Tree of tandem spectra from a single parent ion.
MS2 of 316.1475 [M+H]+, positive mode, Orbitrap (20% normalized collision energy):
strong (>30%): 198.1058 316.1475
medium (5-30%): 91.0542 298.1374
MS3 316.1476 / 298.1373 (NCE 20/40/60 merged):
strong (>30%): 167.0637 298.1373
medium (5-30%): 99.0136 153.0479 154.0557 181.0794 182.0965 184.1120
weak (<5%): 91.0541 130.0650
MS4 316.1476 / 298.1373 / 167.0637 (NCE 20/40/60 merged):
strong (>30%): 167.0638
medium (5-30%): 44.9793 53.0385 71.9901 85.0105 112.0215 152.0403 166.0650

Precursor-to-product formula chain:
C17H22N3OS+, minus H2O gives C17H20N3S+, minus C9H9N gives C8H11N2S+
{"formula": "C17H21N3OS", "smiles": "CCc1nnc(C2CCN(C(=O)Cc3ccccc3)CC2)s1"}
